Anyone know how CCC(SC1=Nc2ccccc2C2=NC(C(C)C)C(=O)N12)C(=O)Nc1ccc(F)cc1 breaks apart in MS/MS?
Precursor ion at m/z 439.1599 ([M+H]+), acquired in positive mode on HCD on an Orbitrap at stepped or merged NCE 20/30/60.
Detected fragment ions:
55.054 6 (C4H7+); 72.081 20 (C4H10N+); 83.049 6 (C5H7O+)
110.040 12 (C6H5FN+); 138.035 5 (C7H5FNO+); 161.017 7
177.035 2; 178.043 13; 190.043 8 (C9H8N3S+)
218.038 21 (C10H8N3OS+); 218.075 4 (C11H12N3S+); 232.090 28 (C12H14N3S+)
244.108 2; 246.070 4 (C12H12N3OS+); 260.085 100 (C13H14N3OS+)
439.159 62 (C23H24FN4O2S+)
